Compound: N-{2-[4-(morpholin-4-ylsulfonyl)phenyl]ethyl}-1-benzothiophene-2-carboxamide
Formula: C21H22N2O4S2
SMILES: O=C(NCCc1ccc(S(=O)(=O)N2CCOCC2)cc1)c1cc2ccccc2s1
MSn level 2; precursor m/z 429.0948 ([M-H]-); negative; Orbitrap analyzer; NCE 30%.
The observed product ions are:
41.998/13 (CNO-)
44.998/5
133.012/52 (C8H5S-)
154.009/10 (C7H6O2S-)
240.070/100 (C11H14NO3S-)
